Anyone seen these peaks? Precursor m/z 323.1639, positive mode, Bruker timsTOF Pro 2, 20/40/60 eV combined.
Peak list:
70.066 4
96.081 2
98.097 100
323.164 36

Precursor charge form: [M+H]+
Which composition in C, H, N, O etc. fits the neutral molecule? C16H23ClN4O
Q: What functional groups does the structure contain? amide; tertiary amine; pyridine; piperidine; piperazine; aryl chloride
Proposed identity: 1-(4-chloropyridine-2-carbonyl)-4-(1-methylpiperidin-3-yl)piperazine
Structure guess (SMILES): C1CN(C(=O)c2cc(Cl)ccn2)CCN1C1CCCN(C)C1
